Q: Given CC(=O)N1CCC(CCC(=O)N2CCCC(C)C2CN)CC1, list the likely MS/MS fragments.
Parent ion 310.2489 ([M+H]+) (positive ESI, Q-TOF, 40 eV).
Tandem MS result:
mz,intensity
67.055,4
81.070,4
83.086,7
95.086,28
98.096,11
112.113,68
122.097,14
129.139,7
140.108,50
164.108,5
199.144,4
292.238,23
293.223,100
310.249,7
